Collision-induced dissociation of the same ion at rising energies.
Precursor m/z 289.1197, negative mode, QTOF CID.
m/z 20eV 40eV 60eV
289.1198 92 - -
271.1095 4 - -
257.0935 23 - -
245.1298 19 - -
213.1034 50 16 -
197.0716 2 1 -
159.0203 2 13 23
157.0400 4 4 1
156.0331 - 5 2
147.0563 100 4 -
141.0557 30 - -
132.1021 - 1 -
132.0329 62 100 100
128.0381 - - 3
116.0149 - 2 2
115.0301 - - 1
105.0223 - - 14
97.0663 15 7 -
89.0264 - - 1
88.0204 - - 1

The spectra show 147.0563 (C8H7N2O-) as the strongest signal at low energy, with 132.0329 (C7H4N2O-) taking its place at high energy.
- Ion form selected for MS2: [M-H]-
- Fragment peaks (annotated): 257.0935 C14H13N2O3-, 245.1298 C14H17N2O2-, 213.1034 C13H13N2O-, 159.0203 C8H3N2O2-, 147.0563 C8H7N2O-, 141.0557 C7H9O3-, 132.0329 C7H4N2O-, 97.0663 C6H9O-
- Candidate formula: C15H18N2O4
- What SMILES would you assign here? COc1ccc(C#N)cc1NC(=O)CC(C)(C)CC(=O)O
